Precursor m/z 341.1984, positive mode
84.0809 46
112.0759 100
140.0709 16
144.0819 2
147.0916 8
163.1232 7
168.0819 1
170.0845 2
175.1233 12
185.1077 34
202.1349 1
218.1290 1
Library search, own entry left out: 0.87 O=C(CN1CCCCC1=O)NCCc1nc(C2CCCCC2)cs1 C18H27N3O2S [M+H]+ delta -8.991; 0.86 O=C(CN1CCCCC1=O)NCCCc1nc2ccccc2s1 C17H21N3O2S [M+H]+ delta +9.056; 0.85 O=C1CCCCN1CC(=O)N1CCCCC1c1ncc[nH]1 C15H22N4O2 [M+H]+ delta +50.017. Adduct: [M+H]+. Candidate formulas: C13H26F2N4O4 (-3.2 ppm), C19H24N4O2 (+3.5 ppm), C16H25F5N2 (-7.8 ppm); 36 CHNOPSFCl formulas within 10 ppm. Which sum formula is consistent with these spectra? C19H24N4O2. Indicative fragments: 84.0809 = tetrahydropyridinium (piperidine type). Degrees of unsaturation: 10. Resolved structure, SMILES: Cc1cc(C)n(-c2ccccc2CNC(=O)CN2CCCCC2=O)n1. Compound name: N-{[2-(3,5-dimethyl-1H-pyrazol-1-yl)phenyl]methyl}-2-(2-oxopiperidin-1-yl)acetamide. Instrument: Bruker timsTOF Pro 2. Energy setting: 40 eV. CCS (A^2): 176.7.
